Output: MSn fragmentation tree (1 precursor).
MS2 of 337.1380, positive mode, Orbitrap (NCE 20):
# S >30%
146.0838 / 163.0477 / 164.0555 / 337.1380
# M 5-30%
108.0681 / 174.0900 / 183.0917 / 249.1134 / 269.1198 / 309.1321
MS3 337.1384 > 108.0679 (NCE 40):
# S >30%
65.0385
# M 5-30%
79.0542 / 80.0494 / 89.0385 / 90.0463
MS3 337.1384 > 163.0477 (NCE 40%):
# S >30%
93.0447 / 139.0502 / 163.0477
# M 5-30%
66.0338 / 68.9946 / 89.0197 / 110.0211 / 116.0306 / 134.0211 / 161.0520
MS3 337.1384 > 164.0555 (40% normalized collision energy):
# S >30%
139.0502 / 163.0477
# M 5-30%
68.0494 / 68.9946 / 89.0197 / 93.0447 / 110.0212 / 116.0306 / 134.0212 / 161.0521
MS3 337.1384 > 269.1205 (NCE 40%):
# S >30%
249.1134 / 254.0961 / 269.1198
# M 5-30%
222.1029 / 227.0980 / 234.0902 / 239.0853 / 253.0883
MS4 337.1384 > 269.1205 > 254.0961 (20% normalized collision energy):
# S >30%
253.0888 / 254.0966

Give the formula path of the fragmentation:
C15H16F3N6+ -(C9H10N4)-> C6H6F3N2+
C15H16F3N6+ -(C9H9N4)-> C6H7F3N2+
Give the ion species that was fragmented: [M+H]+. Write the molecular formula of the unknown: C15H15F3N6. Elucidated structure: CNc1cccc(-c2cn(Cc3cc(C(F)(F)F)nn3C)nn2)c1.
